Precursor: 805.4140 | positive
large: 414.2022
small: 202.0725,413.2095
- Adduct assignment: [2M+Na]+
- What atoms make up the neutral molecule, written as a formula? C21H25N7O
- Annotated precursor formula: C42H50N14NaO2+
- Structure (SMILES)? CC1(C)CN(C(=O)c2nc3n(n2)CCCN3)C1c1nccn1Cc1ccccc1
- Instrument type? Bruker timsTOF Pro 2
- Which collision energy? 40 eV
- CCS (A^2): 280.9
